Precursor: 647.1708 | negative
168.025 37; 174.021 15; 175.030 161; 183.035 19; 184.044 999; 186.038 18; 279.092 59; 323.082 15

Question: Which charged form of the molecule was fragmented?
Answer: [2M-H]-
Question: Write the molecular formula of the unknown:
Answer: C13H16N4O4S
Question: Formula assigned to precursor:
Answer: C26H31N8O8S2-
Question: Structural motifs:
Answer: carboxylic acid, sulfonamide, benzene ring
Question: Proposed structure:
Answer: Cc1ccc(S(=O)(=O)NCc2cnn(C)n2)c(C)c1C(=O)O
Question: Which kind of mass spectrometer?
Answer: Bruker timsTOF Pro 2
Question: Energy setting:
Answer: 60 eV
Question: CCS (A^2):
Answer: 243.9
